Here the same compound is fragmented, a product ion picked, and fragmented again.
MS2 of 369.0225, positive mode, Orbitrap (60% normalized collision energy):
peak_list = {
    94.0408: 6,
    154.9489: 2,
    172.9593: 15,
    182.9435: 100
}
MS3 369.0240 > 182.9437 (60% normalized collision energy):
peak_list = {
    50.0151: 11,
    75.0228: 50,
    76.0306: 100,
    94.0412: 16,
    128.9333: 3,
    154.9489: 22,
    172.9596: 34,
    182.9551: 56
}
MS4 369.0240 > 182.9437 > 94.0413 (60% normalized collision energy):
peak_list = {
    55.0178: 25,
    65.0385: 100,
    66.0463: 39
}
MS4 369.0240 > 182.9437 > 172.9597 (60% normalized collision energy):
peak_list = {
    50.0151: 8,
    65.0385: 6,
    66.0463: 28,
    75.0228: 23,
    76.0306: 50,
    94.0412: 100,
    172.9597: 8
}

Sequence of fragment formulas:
C18H14BrN2O2+ -(C11H10N2O)-> C7H4BrO+
- In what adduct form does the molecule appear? [M+H]+
- Neutral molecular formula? C18H13BrN2O2
- Propose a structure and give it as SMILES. O=C(c1ccc(Br)cc1)N1CCc2cc(-c3ccno3)ccc21
- Common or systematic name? 1-(4-BROMOBENZOYL)-5-(1,2-OXAZOL-5-YL)-2,3-DIHYDRO-1H-INDOLE
